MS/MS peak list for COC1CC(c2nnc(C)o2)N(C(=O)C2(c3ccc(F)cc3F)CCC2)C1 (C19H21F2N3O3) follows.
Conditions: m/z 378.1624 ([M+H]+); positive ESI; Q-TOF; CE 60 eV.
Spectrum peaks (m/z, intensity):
Mass, norm. int.
167.067, 0.19
165.052, 0.03
152.044, 0.05
147.061, 0.05
139.036, 0.32
127.036, 1.00
119.029, 0.08
100.076, 0.03
68.049, 0.05
